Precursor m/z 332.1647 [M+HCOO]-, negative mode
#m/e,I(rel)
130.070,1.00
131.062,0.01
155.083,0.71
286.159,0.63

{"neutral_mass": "287.1667", "formula": "C13H25N3O2S", "smiles": "CCCNC(=O)CCNC(=O)N1CCSCCC1C", "instrument": "Bruker timsTOF Pro 2", "collision_energy": "stepped 20/40/60 eV", "ccs": "177.7"}
